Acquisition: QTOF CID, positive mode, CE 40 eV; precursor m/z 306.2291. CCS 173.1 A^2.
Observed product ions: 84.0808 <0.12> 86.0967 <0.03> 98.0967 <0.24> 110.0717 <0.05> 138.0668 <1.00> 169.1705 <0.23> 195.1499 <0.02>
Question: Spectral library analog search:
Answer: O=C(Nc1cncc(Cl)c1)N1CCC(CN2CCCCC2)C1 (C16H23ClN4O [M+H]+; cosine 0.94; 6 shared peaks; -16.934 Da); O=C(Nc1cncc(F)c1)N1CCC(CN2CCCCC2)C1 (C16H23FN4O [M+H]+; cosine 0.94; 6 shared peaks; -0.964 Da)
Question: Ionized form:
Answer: [M+H]+
Question: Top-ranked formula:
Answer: C16H27N5O
Question: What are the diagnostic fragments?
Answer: 84.0808 = tetrahydropyridinium (piperidine type)
Question: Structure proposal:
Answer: Cc1cc(NC(=O)N2CCC(CN3CCCCC3)C2)nn1C
